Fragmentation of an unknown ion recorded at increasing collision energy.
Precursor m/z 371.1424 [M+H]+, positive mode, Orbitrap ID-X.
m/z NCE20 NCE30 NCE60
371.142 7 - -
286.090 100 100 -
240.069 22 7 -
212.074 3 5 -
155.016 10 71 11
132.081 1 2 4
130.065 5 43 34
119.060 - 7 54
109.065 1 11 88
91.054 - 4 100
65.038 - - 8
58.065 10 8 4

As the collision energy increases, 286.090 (C16H16NO2S+) gives way to 91.054 (C7H7+) as the dominant ion.
Assign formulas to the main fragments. 286.090 C16H16NO2S+; 240.069 C11H14NO3S+; 155.016 C7H7O2S+; 130.065 C9H8N+; 119.060 C7H7N2+; 91.054 C7H7+; 58.065 C3H8N+
Identify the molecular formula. C20H22N2O3S
Can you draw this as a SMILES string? c1(S(=O)(=O)N2Cc3ccccc3CC2C(=O)N2CCC2)ccc(C)cc1
